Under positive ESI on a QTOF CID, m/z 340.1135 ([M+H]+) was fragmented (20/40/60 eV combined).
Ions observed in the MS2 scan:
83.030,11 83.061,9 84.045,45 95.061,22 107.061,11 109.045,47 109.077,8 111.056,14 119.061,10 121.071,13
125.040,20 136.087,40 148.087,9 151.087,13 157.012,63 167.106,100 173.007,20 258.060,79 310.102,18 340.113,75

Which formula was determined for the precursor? C15H19FN3O3S+
Major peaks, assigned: 258.060 C11H13FNO3S+, 157.012 C7H6FOS+, 136.087 C7H10N3+, 109.045 C7H6F+, 84.045 C4H6NO+
Identify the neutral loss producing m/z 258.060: C4H6N2
Informative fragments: 109.045 = fluorobenzyl
Assigned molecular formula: C15H18FN3O3S
RDBE: 8
Can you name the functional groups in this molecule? sulfonamide; benzene ring; pyrazole; aryl fluoride
Best-matching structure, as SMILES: C1(NS(=O)(=O)c2ccc(C)cc2F)CCOC1c1cnn(C)c1
